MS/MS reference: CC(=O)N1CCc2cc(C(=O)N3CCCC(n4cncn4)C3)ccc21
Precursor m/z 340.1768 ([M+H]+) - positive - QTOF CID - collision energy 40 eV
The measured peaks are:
118.0654 = 6 (C8H8N+)
146.0607 = 100 (C9H8NO+)
188.0712 = 63 (C11H10NO2+)
